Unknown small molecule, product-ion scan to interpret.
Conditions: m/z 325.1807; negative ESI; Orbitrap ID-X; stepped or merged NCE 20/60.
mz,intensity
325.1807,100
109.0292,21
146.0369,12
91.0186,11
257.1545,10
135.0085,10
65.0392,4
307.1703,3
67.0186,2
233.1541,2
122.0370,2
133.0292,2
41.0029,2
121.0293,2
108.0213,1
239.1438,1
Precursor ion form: [M-H]-. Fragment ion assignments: 146.0369 C9H6O2-, 135.0085 C7H3O3-, 109.0292 C6H5O2-, 91.0186 C6H3O-, 65.0392 C5H5-. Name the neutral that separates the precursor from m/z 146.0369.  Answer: C12H19O. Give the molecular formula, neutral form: C21H26O3. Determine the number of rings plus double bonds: 9. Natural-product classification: Polyketides > Aromatic polyketides. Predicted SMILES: O=C(CCCCCCCCc1ccccc1)c1c(O)cccc1O. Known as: Malabaricone a.
